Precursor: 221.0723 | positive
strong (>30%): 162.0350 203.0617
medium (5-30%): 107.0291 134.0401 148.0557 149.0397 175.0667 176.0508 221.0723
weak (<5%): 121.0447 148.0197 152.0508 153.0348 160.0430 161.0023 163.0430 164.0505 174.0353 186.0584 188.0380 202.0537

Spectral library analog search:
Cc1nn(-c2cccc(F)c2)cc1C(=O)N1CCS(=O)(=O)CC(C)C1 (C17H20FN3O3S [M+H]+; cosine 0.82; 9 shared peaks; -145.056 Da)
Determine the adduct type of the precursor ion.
[M+H]+
Composition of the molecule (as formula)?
C11H9FN2O2
Formula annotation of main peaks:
203.0617 C11H8FN2O+; 175.0667 C10H8FN2+; 174.0353 C10H5FNO+; 107.0291 C7H4F+
Losses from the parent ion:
H2O (water) to 203.0617, CH2O2 (formic acid (or H2O + CO)) to 175.0667
SMILES:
Cn1cncc1-c1cc(F)ccc1C(=O)O
Instrument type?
Orbitrap ID-X
Collision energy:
NCE 45%
